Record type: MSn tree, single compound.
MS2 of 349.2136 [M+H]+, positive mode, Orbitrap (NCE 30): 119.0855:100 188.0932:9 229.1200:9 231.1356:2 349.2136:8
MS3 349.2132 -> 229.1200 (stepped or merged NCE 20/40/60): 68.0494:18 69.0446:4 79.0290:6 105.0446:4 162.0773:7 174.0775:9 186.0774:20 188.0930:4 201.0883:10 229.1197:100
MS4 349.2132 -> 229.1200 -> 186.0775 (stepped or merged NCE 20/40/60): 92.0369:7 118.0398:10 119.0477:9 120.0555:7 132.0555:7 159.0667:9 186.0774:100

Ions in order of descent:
C20H25N6+ -(C9H12)-> C11H13N6+ -(C2H5N)-> C9H8N5+
formula	C20H24N6
smiles	Cc1ccc(C)c(CN2CCN(c3ccc(-n4cccn4)nn3)CC2)c1
